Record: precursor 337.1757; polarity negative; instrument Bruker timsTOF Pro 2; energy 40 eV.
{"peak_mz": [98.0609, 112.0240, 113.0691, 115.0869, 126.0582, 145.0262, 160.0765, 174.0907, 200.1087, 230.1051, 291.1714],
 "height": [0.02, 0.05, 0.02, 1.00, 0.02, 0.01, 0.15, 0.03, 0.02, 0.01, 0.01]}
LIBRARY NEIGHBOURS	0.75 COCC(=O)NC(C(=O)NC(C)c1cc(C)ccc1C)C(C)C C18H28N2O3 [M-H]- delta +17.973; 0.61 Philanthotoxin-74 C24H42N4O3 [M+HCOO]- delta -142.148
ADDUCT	[M+HCOO]-
NEUTRAL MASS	292.1787
FORMULA	C16H24N2O3
GROUPS	amide, methoxy, benzene ring
SMILES	CCC(NC(=O)CC(C)c1ccccc1OC)C(=O)NC
